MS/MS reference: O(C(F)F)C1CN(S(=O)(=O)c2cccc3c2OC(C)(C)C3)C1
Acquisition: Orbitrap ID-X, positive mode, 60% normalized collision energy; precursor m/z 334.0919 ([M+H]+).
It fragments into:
91.054 / 999; 119.086 / 480; 117.070 / 264; 131.050 / 190; 132.057 / 158; 107.050 / 145; 79.054 / 110; 146.073 / 102; 145.065 / 83; 105.034 / 72; 103.055 / 71; 135.081 / 65
